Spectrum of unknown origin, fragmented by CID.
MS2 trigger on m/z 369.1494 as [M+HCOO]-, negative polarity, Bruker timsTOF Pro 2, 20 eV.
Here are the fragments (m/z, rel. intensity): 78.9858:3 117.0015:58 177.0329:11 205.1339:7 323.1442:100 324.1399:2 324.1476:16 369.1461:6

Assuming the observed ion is [M+HCOO]-, M is 369.1494 - 44.9982 = 324.1512 Da.
Of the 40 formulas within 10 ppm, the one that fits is C16H24N2O3S (+1.3 ppm, RDBE 6).
Main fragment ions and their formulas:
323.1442 C16H23N2O3S-, loss of formic acid from the adduct (CH2O2)
205.1339 C12H17N2O-, loss of C5H8O4S
177.0329 C5H9N2O3S-, loss of C12H16O2
117.0015 C4H5O2S-, loss of C13H20N2O3
78.9858 CH3O2S-, loss of C16H22N2O3
Substructures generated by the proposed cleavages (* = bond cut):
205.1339 *NC(=O)NC(C)Cc1cc(C)cc(C)c1
177.0329 *NC(=O)NC1CCS(=O)(=O)C1
117.0015 *C1CCS(=O)(=O)C1
The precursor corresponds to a C16H24N2O3S species with structure Cc1cc(C)cc(CC(C)NC(=O)NC2CCS(=O)(=O)C2)c1.
